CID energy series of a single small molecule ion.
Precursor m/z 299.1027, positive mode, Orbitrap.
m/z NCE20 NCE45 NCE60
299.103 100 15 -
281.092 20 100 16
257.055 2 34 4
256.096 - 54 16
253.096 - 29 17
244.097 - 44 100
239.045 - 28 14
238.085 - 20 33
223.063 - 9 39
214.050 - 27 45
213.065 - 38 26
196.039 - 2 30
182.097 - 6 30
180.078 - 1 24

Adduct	[M+H]+
Fragments	281.092 C16H13N2O3+; 257.055 C13H9N2O4+; 256.096 C15H14NO3+; 253.096 C15H13N2O2+; 239.045 C13H7N2O3+; 238.085 C15H12NO2+; 223.063 C14H9NO2+; 214.050 C12H8NO3+
Formula	C16H14N2O4
Class	Benzopyrans / 1-benzopyrans
Smiles	CC(C)c1ccc2oc3nc(N)c(C(=O)O)cc3c(=O)c2c1
Name	amlexanox
